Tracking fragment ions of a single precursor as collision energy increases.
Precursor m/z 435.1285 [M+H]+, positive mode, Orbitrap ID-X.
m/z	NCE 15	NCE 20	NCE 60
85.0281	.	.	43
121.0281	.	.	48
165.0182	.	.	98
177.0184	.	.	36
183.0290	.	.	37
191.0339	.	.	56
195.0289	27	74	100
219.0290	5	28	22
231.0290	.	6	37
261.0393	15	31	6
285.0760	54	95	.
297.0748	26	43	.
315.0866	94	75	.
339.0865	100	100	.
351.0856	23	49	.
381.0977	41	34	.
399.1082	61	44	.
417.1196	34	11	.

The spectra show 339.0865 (C19H15O6+) as the strongest signal at low energy, with 195.0289 (C9H7O5+) taking its place at high energy.
Fragment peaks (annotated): 417.1196 C21H21O9+; 399.1082 C21H19O8+; 381.0977 C21H17O7+; 351.0856 C20H15O6+; 339.0865 C19H15O6+; 315.0866 C17H15O6+; 297.0748 C17H13O5+; 285.0760 C16H13O5+. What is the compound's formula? C21H22O10. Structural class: Flavonoid glycosides. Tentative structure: O=C1CC(c2ccc(O)cc2)Oc2cc(O)c(C3OC(CO)C(O)C(O)C3O)c(O)c21. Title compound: Naringenin-6-C-glucoside.
